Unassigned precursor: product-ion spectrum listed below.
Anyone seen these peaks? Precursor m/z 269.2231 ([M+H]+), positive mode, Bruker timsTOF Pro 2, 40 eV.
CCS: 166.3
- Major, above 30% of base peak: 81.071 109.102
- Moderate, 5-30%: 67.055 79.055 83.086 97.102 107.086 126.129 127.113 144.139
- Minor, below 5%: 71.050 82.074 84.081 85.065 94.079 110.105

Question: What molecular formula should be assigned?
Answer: C15H28N2O2
Question: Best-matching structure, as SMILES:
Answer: C=CCC(CC)NC(=O)NCC1CCOC1C(C)C
